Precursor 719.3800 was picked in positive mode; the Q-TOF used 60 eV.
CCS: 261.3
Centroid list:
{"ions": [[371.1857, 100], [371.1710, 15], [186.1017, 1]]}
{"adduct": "[2M+Na]+", "formula": "C21H24N4O", "smiles": "Cc1cnn(C2CCCN(C(=O)c3cccn3Cc3ccccc3)C2)c1"}
